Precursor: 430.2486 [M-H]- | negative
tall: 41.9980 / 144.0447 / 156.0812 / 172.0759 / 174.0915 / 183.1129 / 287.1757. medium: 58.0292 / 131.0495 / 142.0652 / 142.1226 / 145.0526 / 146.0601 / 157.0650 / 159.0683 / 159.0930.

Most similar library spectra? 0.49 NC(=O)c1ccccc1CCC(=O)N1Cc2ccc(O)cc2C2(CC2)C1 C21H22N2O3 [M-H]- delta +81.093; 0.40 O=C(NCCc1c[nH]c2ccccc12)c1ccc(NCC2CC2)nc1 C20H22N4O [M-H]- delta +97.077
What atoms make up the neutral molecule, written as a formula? C27H33N3O2
Major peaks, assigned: 287.1757 C17H23N2O2-, 183.1129 C9H15N2O2-, 174.0915 C11H12NO-, 172.0759 C11H10NO-, 156.0812 C11H10N-, 146.0601 C9H8NO-, 144.0447 C9H6NO-, 41.9980 CNO-
In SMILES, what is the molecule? CC(C)CCNC(=O)C1(C)CCc2ccccc2C(=O)N1CCc1c[nH]c2ccccc12
Instrument: Orbitrap ID-X
Energy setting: 60% (normalized)
